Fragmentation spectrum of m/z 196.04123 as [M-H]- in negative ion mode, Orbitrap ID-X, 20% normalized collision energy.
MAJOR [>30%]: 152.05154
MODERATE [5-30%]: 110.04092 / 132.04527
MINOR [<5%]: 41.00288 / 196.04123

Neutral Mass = 197.0488
Fragments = 152.05154 C8H7FNO-, 132.04527 C8H6NO-, 110.04092 C6H5FN-
Formula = C9H8FNO3
Groups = carboxylic acid; amide; benzene ring; aryl fluoride
Smiles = CC(=O)Nc1ccc(F)c(C(=O)O)c1
Name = 5-acetamido-2-fluorobenzoic acid
